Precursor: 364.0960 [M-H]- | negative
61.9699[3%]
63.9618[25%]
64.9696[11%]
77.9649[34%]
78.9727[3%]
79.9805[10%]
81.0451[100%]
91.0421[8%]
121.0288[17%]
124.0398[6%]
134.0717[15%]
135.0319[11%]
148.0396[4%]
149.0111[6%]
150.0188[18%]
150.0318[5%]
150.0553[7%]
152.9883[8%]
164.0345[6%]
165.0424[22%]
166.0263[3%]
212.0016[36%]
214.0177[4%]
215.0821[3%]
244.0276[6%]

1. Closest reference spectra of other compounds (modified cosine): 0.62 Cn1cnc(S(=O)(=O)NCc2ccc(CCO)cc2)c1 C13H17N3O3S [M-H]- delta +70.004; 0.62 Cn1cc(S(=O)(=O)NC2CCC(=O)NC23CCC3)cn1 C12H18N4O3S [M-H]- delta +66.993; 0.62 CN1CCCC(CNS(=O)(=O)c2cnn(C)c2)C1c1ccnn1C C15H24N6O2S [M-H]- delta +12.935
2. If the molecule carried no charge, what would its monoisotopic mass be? 365.1045
3. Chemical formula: C16H19N3O5S
4. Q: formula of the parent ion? C16H18N3O5S-
5. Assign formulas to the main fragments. 212.0016 C8H6NO4S-, 134.0717 C7H8N3-, 121.0288 C7H5O2-, 81.0451 C4H5N2-, 79.9805 H2NO2S-, 77.9649 NO2S-, 64.9696 HO2S-, 63.9618 O2S-
6. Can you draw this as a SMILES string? COc1ccc(C(=O)OC)cc1S(=O)(=O)NC1CCn2nccc2C1
7. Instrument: Orbitrap ID-X
8. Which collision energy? NCE 60
